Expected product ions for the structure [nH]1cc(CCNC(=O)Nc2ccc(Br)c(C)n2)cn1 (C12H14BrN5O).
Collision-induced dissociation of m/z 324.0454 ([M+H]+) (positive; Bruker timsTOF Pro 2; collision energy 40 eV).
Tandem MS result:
<peaks>
- 95.061, Intensität 0.54 = C5H7N2+
- 108.069, Intensität 0.20 = C6H8N2+
- 169.961, Intensität 0.39 = C6H5BrN+
- 186.987, Intensität 1.00 = C6H8BrN2+
- 212.967, Intensität 0.29 = C7H6BrN2O+
</peaks>
Ion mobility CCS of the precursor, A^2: 163.6
